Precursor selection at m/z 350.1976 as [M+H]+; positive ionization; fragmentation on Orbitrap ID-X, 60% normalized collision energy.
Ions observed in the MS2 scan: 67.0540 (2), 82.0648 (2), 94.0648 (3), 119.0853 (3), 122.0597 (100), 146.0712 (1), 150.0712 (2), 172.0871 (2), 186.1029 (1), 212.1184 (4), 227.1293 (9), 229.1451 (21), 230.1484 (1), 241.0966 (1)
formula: C20H23N5O
precursor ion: C20H24N5O+
fragments: 229.1451 C13H17N4+, 227.1293 C13H15N4+, 122.0597 C7H8NO+
rdbe: 12
smiles: Cc1cc(C(=O)N2CCC(c3nc(-c4ccccc4)n[nH]3)CC2)c(C)[nH]1
